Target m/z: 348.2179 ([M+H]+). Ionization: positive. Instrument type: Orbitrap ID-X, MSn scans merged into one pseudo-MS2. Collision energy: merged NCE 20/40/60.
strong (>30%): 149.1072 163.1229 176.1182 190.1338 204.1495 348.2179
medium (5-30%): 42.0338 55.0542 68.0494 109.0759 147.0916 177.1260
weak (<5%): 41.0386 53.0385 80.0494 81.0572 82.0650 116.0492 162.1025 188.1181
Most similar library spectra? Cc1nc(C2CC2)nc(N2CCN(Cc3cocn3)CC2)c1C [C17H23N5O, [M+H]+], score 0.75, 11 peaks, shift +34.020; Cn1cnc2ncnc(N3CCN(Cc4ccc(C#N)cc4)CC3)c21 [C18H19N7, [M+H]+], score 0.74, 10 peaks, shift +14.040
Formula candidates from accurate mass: C13H26F5N5 (-0.6 ppm), C21H25N5 (-1.1 ppm), C20H29NO4 (+2.8 ppm), C10H27F2N7O4 (+3.9 ppm); 9 CHNOPSFCl formulas within 5 ppm
Formula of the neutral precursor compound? C21H25N5
Functional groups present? tertiary amine; nitrile; benzene ring; piperazine; pyrimidine
Please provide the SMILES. Cc1nc(C2CC2)nc(N2CCN(Cc3ccc(C#N)cc3)CC2)c1C
